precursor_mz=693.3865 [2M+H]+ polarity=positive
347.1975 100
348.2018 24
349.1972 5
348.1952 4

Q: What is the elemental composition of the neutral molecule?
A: C19H26N2O4
Q: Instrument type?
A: Bruker timsTOF Pro 2
Q: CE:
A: 20 eV
Q: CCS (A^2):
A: 250.3
